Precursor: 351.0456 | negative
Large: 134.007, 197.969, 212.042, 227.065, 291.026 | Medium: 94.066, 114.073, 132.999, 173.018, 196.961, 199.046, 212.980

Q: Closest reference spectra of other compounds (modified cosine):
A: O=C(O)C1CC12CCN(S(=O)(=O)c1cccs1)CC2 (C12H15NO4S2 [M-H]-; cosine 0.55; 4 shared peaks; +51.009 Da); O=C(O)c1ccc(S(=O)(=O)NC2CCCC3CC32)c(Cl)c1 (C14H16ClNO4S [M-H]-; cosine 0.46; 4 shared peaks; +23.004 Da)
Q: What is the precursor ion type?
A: [M-H]-
Q: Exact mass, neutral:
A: 352.0527
Q: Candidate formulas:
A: C13H15F3N2O2S2 (+0.5 ppm), C8H16ClF2N4O5P (+3.9 ppm), C8H11ClF2N10S (-4.7 ppm); 147 CHNOPSFCl formulas within 10 ppm
Q: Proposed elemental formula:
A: C13H15F3N2O2S2
Q: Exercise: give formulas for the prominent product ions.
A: 291.026 C13H11N2O2S2-; 197.969 C7H4NO2S2-; 134.007 C7H4NS-; 132.999 C7H3NS-; 114.073 C6H9FN-
Q: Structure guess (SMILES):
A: CCC(CNS(=O)(=O)c1cnc2ccsc2c1)CC(F)(F)F
Q: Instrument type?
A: Bruker timsTOF Pro 2
Q: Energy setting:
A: 40 eV
Q: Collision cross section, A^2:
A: 174.6
